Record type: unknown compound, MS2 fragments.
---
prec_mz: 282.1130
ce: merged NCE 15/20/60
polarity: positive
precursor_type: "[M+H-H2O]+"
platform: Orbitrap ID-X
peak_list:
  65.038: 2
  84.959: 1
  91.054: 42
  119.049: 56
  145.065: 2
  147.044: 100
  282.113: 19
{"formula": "C17H17NO4", "class": "Phenylpropanoids and polyketides > Cinnamic acids and derivatives > Hydroxycinnamic acids and derivatives", "groups": "amide; phenol; alcohol; benzene ring", "smiles": "OC(CNC(=O)C=Cc1ccc(O)cc1)c1ccc(O)cc1", "name": "N-trans-p-Coumaroyloctopamine", "reported_from": "Solanum melongena"}
